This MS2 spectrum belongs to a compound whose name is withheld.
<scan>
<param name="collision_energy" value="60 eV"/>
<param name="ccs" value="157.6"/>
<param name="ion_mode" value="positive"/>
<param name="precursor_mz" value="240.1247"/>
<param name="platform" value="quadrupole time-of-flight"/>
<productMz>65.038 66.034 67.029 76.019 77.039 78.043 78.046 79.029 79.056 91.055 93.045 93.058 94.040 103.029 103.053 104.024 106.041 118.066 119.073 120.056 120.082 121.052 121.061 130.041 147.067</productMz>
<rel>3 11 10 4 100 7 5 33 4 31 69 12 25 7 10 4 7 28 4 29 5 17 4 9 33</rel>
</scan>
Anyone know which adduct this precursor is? [M+H]+. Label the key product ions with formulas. 147.067 C7H7N4+; 93.045 C5H5N2+; 77.039 C6H5+. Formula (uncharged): C13H13N5. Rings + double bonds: 10. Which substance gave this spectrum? 3-{[2-(phenylamino)ethyl]amino}pyrazine-2-carbonitrile. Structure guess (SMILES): N#Cc1nccnc1NCCNc1ccccc1.
